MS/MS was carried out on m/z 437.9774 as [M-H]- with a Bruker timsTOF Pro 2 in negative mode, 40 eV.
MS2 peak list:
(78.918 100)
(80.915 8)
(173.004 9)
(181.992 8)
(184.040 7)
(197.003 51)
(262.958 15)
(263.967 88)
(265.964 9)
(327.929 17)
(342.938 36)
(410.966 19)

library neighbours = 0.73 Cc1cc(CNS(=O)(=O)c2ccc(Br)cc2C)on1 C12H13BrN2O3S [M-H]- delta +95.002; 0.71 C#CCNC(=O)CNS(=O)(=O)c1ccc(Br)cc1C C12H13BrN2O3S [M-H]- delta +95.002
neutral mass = 438.9838
formula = C16H14BrN3O5S
groups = amide; sulfonamide; benzene ring; furan; aryl bromide
smiles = Cc1noc(NS(=O)(=O)c2ccc(NC(=O)c3ccc(Br)o3)cc2)c1C
